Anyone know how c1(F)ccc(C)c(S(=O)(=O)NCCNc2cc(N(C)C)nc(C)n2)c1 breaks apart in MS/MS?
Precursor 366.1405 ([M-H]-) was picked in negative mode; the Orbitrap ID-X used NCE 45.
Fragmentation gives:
s, >30%: [151.0981,188.0178]
m, 5-30%: [41.9980,124.0561,366.1396 [C16H21FN5O2S-]]
w, <5%: [173.0070,194.1402 [C9H16N5-]]
